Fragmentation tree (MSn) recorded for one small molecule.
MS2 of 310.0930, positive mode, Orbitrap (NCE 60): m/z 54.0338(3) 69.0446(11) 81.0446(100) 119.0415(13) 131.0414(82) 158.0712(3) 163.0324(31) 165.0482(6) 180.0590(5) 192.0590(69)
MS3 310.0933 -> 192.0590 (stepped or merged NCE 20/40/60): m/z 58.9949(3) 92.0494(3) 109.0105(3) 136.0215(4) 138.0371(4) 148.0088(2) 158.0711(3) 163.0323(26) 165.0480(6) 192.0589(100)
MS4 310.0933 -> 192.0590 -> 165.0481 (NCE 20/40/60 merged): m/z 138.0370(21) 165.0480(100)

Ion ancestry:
C13H14F2N5S+ -(C4H4F2N2)-> C9H10N3S+ -(CHN)-> C8H9N2S+
{"adduct": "[M+H]+", "formula": "C13H13F2N5S", "smiles": "Cc1sc2ncnc(NCc3nccn3C(F)F)c2c1C"}
